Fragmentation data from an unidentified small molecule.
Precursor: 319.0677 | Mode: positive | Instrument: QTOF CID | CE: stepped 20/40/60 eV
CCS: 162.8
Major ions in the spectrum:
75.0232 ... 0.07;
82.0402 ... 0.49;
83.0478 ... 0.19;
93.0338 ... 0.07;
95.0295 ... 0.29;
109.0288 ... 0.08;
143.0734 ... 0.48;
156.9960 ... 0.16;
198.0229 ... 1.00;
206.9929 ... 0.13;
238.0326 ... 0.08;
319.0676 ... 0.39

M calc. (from [M+H]+): 319.0677 - 1.0073 = 318.0604 Da
80 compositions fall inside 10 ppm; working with C11H12F2N4O3S (+1.9 ppm; RDBE 7).
Product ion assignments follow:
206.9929 C7H5F2O3S+, loss of C4H8N4
198.0229 C8H8NO3S+, loss of C3H5F2N3
156.9960 C6H5O3S+, loss of C5H8F2N4
95.0295 C6H4F+, loss of C5H9FN4O3S
93.0338 C6H5O+, loss of C5H8F2N4O2S
82.0402 C3H4N3+, loss of C8H9F2NO3S
75.0232 C6H3+, loss of C5H10F2N4O3S
Pieces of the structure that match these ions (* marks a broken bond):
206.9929 *S(=O)(=O)c1ccccc1OC(F)F
198.0229 *CN(C)S(=O)(=O)c1ccccc1O*
156.9960 *Oc1ccccc1S(*)(=O)=O
93.0338 *Oc1ccccc1*
Note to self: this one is CN(Cc1nnc[nH]1)S(=O)(=O)c1ccccc1OC(F)F, C11H12F2N4O3S.
